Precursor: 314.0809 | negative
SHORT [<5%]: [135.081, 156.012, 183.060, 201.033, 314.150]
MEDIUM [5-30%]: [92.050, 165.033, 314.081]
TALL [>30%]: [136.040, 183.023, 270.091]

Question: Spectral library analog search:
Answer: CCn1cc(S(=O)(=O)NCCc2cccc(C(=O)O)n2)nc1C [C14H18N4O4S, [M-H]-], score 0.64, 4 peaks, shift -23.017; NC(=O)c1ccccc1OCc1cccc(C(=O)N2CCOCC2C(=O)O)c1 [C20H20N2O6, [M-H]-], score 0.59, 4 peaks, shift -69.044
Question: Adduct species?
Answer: [M-H]-
Question: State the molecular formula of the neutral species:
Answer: C12H17N3O5S
Question: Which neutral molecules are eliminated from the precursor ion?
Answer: CO2 (carbon dioxide) to 270.091
Question: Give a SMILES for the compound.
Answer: O=C(O)c1cccc(CCNS(=O)(=O)N2CCOCC2)n1
Question: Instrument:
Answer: Orbitrap ID-X
Question: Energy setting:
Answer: NCE 20%
